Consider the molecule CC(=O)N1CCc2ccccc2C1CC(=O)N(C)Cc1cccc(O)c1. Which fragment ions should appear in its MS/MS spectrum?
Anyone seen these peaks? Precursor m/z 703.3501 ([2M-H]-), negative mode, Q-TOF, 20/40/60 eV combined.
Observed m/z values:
big peaks, over 30% at m/z 351.172 [C21H23N2O3-].
mid-size peaks, 5 to 30% at m/z 178.087 [C10H12NO2-], 292.136 [C19H18NO2-].
small peaks, up to 5% at m/z 280.135 [C18H18NO2-].
Collision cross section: 257.6
